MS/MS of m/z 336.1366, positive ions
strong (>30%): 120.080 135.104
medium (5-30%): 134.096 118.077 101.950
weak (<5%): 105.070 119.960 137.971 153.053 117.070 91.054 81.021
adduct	[M+H]+
neutral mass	335.1304
candidate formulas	C10H24Cl2FN5O2 (+0.6 ppm), C9H24ClFN5O3P (+1.2 ppm), C16H21N3O3S (-3.1 ppm); 30 CHNOPSFCl formulas within 5 ppm
formula	C16H21N3O3S
fragments	135.104 C9H13N+; 134.096 C9H12N+; 120.080 C8H10N+; 118.077 C9H10+; 105.070 C8H9+
name	4-[(2,3-dimethylphenyl)(methyl)sulfamoyl]-N,1-dimethyl-1H-pyrrole-2-carboxamide
smiles	CNC(=O)c1cc(S(=O)(=O)N(C)c2cccc(C)c2C)cn1C
instrument	Orbitrap ID-X
collision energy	60% (normalized)
